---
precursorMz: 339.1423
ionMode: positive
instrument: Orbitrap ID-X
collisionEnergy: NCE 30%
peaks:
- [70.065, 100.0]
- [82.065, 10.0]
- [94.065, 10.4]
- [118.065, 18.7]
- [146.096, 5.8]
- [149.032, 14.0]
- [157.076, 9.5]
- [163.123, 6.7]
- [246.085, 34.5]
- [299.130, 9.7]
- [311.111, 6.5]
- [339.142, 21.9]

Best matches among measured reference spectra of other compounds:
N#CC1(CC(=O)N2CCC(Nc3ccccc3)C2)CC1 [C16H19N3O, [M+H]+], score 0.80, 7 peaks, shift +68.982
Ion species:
[M+H]+
Empirical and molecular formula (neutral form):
C16H17F3N4O
Can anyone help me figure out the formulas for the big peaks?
246.085 C10H11F3N3O+, 118.065 C8H8N+, 70.065 C4H8N+
Any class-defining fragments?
70.065 = pyrrolinium (proline/pyrrolidine immonium)
Resolved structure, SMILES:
O=C(Cn1ccc(C(F)(F)F)n1)N1CCC(Nc2ccccc2)C1
